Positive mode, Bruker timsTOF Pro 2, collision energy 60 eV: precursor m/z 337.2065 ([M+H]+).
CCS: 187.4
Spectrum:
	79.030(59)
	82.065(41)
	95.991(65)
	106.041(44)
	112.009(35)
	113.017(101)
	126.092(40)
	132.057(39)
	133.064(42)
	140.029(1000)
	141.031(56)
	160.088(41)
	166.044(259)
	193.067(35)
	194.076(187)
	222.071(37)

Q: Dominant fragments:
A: 194.076 C9H12N3S+; 166.044 C7H8N3S+; 160.088 C9H10N3+; 140.029 C5H6N3S+; 113.017 C4H5N2S+; 106.041 C5H4N3+; 95.991 C4H2NS+; 79.030 C4H3N2+
Q: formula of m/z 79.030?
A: C4H3N2+
Q: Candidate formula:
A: C17H28N4OS
Q: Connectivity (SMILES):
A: CC(C)Sc1ccc(N2CCC(C(=O)N(C)C(C)C)CC2)nn1
